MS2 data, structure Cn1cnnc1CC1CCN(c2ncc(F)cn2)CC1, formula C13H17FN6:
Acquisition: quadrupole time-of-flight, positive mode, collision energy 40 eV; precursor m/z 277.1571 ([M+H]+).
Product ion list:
(97.064, 239) (98.071, 94)
(110.072, 621) (122.072, 35)
(126.047, 218) (134.072, 61)
(136.087, 247) (148.088, 43)
(149.095, 68) (152.063, 53)
(152.119, 55) (162.103, 32)
(164.119, 999) (178.078, 316)
(180.094, 41) (277.158, 126)
CCS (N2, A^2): 160.0
